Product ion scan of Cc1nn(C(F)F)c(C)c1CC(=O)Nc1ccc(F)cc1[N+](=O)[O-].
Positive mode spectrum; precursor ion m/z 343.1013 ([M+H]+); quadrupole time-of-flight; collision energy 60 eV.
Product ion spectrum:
	68.0495,6
	98.0403,14
	108.0685,6
	109.0763,100
	137.0715,9
	139.0673,5
	159.0735,15
	187.0687,8
Ion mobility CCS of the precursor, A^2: 175.9
